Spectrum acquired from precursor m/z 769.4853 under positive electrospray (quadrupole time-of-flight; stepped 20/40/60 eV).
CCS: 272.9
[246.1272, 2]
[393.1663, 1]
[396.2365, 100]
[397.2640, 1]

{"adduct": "[2M+Na]+", "formula": "C20H31N5O2", "fragments": "396.2365 C20H31N5NaO2+", "rdbe": "8", "smiles": "n1cc(C2CC2)c(CNC(=O)NC2CCC(C(=O)N3CCCCC3)C2)n1C"}
